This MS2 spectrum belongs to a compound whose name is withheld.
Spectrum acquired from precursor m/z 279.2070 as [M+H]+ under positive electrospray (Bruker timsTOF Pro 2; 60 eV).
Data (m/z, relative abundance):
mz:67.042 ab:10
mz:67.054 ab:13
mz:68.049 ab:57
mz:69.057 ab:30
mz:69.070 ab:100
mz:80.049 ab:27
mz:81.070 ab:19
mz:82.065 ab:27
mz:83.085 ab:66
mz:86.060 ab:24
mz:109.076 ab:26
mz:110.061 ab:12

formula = C16H26N2O2
smiles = C1C(C)CC(C)(C)CC1C(=O)N1CCC(O)(CC#N)C1
